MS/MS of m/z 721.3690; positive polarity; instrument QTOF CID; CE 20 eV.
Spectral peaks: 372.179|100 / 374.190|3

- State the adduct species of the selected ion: [2M+Na]+
- Provide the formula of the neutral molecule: C20H23N5O
- Ion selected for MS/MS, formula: C40H46N10NaO2+
